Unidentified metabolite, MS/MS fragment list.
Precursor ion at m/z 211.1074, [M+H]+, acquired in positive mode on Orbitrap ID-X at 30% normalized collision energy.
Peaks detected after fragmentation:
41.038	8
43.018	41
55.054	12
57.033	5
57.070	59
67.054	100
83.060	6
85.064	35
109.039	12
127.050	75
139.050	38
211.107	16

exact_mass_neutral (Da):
210.1004
Precursor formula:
C10H15N2O3+
Give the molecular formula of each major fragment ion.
127.050 C5H7N2O2+; 67.054 C5H7+; 57.070 C4H9+
Looking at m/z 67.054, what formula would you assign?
C5H7+
Neutral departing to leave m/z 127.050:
C5H8O
Which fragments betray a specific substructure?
57.070 = butyl cation
So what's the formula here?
C10H14N2O3
RDB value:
5
List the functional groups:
carboxylic acid; pyrazole
Predicted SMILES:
Cc1nn(C2CCOCC2)cc1C(=O)O
